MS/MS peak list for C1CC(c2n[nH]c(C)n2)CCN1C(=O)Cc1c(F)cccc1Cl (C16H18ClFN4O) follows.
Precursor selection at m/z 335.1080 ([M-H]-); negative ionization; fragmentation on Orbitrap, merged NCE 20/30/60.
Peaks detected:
m/z | Relative intensity | label
163.0981 | 7 | C8H11N4-
165.1136 | 100 | C8H13N4-
168.9853 | 7 | 
335.1069 | 15 | C16H17ClFN4O-
